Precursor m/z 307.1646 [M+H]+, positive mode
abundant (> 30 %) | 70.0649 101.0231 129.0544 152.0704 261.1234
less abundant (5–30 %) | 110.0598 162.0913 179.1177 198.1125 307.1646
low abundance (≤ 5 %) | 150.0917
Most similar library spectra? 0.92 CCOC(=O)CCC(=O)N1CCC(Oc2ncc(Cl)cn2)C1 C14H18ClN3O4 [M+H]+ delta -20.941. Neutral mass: 306.1580. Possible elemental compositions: C10H23N6O3P (+1.3 ppm), C16H22N2O4 (-2.1 ppm), C17H23FN2S (+2.4 ppm), C9H19FN8O3 (+3.0 ppm), C15H25F2O2P (+4.2 ppm); 12 CHNOPSFCl formulas within 5 ppm. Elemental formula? C16H22N2O4. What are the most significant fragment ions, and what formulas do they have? 261.1234 C14H17N2O3+; 152.0704 C8H10NO2+; 129.0544 C6H9O3+; 101.0231 C4H5O3+; 70.0649 C4H8N+. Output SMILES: CCOC(=O)CCC(=O)N1CCC(Oc2ccc(C)cn2)C1. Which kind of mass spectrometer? Orbitrap ID-X. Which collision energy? 30% (normalized).
